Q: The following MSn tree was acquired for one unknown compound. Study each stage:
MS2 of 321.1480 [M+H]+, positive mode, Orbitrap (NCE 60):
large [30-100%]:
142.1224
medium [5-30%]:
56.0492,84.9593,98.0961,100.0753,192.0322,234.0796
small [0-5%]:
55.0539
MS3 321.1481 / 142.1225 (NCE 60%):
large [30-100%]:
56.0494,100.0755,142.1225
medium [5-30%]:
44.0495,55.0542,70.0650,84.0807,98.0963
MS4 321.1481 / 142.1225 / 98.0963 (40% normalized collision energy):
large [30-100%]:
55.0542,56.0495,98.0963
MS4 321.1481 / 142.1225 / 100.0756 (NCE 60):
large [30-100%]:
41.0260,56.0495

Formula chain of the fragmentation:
C16H22ClN4O+, minus C8H6ClN3 gives C8H16NO+, minus C2H4O gives C6H12N+
C16H22ClN4O+, minus C8H6ClN3 gives C8H16NO+, minus C3H6 gives C5H10NO+
formula	C16H21ClN4O
smiles	c1cc(Cl)cc2ncnc(NCCCCN3CCOCC3)c12
